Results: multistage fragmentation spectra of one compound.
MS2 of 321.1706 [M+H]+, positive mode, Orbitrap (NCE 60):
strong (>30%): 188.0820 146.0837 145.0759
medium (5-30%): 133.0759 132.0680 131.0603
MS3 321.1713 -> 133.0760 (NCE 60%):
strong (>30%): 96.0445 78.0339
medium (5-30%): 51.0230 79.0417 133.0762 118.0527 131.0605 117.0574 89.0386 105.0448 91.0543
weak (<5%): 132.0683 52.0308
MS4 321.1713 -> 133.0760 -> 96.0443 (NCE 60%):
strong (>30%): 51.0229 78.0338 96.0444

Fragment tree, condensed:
C19H21N4O+ -(C11H12N2O)-> C8H9N2+
Question: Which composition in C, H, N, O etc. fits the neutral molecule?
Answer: C19H20N4O
Question: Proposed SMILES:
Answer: Cc1nc2ccccn2c1CNC(=O)NCC1Cc2ccccc21
